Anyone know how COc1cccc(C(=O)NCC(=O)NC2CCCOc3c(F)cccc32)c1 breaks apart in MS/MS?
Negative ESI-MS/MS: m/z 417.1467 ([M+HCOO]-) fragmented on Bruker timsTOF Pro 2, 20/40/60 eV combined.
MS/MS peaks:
large (30-100%): 207.0786, 371.1421 [C20H20FN2O4-]
medium (5-30%): 111.0255 [C6H4FO-], 163.0552, 164.0712 [C9H10NO2-]
small (0-5%): 111.0291, 131.0365, 138.0382, 148.0375, 164.0759 [C9H9FN2-], 164.0809, 190.0477
CCS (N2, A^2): 195.3
